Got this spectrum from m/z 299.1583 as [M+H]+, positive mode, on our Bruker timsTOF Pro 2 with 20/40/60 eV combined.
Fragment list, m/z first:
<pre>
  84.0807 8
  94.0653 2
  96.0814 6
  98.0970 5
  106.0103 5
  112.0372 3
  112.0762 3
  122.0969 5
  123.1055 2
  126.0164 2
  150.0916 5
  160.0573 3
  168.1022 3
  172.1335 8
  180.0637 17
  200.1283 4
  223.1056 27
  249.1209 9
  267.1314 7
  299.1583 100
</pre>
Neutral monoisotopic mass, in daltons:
298.1504
Precursor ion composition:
C12H22F3N2O3+
Fragmentation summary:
267.1314 C11H18F3N2O2+, 249.1209 C11H16F3N2O+, 223.1056 C9H14F3N2O+, 180.0637 C7H9F3NO+, 172.1335 C9H18NO2+, 150.0916 C9H12NO+, 96.0814 C6H10N+, 84.0807 C5H10N+
The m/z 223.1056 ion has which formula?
C9H14F3N2O+
Annotated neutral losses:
CH4O (methanol) to 267.1314
Anything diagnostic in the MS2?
84.0807 = tetrahydropyridinium (piperidine type)
Empirical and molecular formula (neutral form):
C12H21F3N2O3
Unsaturation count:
2
Substructures:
amide; alcohol; methoxy; tertiary amine; piperidine; trifluoromethyl
What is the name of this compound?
1-(2-hydroxy-3-methoxypropyl)-N-(2,2,2-trifluoroethyl)piperidine-3-carboxamide
Write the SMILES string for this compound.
COCC(O)CN1CCCC(C(=O)NCC(F)(F)F)C1
